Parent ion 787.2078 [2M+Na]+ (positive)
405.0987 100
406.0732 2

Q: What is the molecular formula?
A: C19H18N4O3S
Q: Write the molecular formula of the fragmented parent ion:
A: C38H36N8NaO6S2+
Q: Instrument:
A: Bruker timsTOF Pro 2
Q: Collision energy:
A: stepped 20/40/60 eV
Q: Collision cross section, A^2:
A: 261.1
